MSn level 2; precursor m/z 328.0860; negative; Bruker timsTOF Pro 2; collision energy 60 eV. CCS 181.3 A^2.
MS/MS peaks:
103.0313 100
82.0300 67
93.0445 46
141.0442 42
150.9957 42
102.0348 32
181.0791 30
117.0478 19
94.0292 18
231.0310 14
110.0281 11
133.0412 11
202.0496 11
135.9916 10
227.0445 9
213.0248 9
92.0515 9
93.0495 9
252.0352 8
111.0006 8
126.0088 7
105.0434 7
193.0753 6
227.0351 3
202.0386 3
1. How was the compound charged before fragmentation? [M-H]-
2. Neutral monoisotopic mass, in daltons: 329.0931
3. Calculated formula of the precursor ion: C17H15ClN3O2-
4. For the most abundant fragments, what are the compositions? 150.9957 C8H4ClO-, 93.0445 C5H5N2-, 82.0300 C4H4NO-
5. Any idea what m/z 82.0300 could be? C4H4NO-
6. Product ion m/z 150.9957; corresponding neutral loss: C9H11N3O
7. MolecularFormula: C17H16ClN3O2
8. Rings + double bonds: 11
9. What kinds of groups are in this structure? amide, lactam, benzene ring, pyridine, aryl chloride
10. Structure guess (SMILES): O=C1CCC(C(=O)NC(c2cccc(Cl)c2)c2ccccn2)N1
11. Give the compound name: (2R)-N-[(3-chlorophenyl)(pyridin-2-yl)methyl]-5-oxopyrrolidine-2-carboxamide
